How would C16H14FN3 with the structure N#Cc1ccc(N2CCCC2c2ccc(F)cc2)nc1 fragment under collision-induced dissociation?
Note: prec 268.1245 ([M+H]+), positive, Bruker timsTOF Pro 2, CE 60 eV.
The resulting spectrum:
mass/charge	109.045	103.030	133.045	83.030	134.053	128.063	127.055	76.019
Relative	100	28	22	21	12	11	8	6
